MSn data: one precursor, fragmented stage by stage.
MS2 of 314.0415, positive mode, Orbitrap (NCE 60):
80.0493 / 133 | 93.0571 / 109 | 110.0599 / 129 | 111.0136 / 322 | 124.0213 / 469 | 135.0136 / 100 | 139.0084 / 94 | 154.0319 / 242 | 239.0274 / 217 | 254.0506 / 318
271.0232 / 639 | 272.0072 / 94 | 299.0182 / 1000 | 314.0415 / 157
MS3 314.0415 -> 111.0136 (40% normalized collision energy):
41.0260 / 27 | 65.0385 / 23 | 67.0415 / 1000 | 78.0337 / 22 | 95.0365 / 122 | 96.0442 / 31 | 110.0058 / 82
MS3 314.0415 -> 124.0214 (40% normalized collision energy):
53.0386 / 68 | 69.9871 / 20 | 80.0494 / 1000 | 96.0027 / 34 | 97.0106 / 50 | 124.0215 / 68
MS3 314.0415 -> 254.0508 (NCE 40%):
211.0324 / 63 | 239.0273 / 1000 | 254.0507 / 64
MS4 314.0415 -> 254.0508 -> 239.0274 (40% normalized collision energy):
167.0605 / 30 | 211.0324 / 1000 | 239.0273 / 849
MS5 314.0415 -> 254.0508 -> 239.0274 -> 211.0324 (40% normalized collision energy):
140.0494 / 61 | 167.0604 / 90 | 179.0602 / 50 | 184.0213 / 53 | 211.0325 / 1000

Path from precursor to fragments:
C15H12N3OS2+ -(C9H6N2OS)-> C6H6NS+
ADDUCT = [M+H]+
FORMULA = C15H11N3OS2
CLASS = Organoheterocyclic compounds > Benzothiazoles
SMILES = COc1ccc2nc(Nc3nc4ccccc4s3)sc2c1
